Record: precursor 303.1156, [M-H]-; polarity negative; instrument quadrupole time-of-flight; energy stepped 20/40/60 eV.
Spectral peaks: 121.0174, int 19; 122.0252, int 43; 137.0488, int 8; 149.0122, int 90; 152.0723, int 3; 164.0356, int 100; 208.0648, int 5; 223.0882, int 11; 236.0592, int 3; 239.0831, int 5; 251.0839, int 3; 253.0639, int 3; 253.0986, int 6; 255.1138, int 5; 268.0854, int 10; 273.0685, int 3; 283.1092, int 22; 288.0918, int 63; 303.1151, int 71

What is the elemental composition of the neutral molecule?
C16H17FN2O3
Give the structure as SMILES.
COc1ccc(NC(=O)CNc2ccccc2F)c(OC)c1
